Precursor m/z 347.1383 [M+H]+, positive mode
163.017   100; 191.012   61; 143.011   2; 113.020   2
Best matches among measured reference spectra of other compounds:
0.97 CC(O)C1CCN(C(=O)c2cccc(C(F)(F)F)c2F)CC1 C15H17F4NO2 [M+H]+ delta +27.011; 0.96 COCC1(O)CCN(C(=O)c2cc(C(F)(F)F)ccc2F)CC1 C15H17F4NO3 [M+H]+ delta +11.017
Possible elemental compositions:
C16H18F4N2O2 (+1.7 ppm), C14H29ClFO2PS (+3.4 ppm), C14H24ClN4O2P (-4.4 ppm), C17H22N4S2 (+7.0 ppm), C16H18N4O5 (+9.5 ppm); 79 CHNOPSFCl formulas within 10 ppm
What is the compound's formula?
C16H18F4N2O2
Which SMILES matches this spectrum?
NC(=O)CC1CCCN(C(=O)c2ccc(F)cc2C(F)(F)F)CC1
MS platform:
Bruker timsTOF Pro 2
Collision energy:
60 eV
Collision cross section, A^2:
169.1
